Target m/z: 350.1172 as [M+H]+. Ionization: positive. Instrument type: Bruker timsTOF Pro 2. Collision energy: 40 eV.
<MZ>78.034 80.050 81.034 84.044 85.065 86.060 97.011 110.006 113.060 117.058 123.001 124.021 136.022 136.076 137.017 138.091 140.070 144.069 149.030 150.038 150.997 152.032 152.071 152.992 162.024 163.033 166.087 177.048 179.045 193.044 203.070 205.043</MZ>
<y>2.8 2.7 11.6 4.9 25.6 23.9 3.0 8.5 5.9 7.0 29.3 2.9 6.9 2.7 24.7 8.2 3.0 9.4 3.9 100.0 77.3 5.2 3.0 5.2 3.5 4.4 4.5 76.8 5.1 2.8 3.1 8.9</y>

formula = C16H19N3O4S
smiles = COC(C(=O)N1CCOCC1c1nc(-c2cccs2)no1)C1CC1
